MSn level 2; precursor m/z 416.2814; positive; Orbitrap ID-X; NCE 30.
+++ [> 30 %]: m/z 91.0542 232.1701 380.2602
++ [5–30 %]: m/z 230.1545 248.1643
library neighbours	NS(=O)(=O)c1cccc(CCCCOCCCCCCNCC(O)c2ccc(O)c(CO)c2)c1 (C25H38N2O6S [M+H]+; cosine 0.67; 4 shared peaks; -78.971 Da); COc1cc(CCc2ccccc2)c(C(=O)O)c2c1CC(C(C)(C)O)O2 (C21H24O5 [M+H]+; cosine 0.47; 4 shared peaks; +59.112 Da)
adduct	[M+H]+
formula	C25H37NO4
neutral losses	H4O2 (two waters) to 380.2602
diagnostic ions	91.0542 = benzyl/tropylium
smiles	OCc1cc(C(O)CNCCCCCCOCCCCc2ccccc2)ccc1O
name	salmeterol
